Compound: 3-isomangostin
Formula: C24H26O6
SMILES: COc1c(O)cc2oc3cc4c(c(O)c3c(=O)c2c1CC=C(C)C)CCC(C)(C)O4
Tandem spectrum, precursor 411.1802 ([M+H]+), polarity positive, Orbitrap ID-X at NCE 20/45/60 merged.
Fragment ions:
mz 243.0652 abund 8 "C14H11O4+" / mz 271.0600 abund 11 "C15H11O5+" / mz 272.0676 abund 2 "C15H12O5+" / mz 284.0318 abund 14 "C15H8O6+" / mz 285.0392 abund 2 "C15H9O6+" / mz 297.0393 abund 5 "C16H9O6+" / mz 299.0549 abund 66 "C16H11O6+" / mz 307.0604 abund 3 "C18H11O5+" / mz 322.0831 abund 4 "C19H14O5+" / mz 325.0708 abund 3 "C18H13O6+" / mz 337.1067 abund 7 "C20H17O5+" / mz 355.1170 abund 60 "C20H19O6+" / mz 411.1796 abund 100 "C24H27O6+"
